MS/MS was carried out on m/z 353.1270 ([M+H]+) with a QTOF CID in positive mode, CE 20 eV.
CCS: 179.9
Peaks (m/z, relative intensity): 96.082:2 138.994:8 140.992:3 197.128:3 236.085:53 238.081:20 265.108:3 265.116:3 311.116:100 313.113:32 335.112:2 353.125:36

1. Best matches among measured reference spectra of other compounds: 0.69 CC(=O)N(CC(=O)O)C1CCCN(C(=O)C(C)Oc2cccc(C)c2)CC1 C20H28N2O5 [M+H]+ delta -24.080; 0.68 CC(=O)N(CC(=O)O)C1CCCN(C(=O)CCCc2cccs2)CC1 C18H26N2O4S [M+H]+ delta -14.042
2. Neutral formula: C17H21ClN2O4
3. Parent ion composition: C17H22ClN2O4+
4. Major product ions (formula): 311.116 C15H20ClN2O3+, 236.085 C13H15ClNO+, 138.994 C7H4ClO+
5. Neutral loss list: C2H2O (ketene) to 311.116
6. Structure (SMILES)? C(=O)(c1cccc(Cl)c1)N1CCCC(N(CC(=O)O)C(C)=O)CC1
7. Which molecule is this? 2-{N-[1-(3-chlorobenzoyl)azepan-4-yl]acetamido}acetic acid
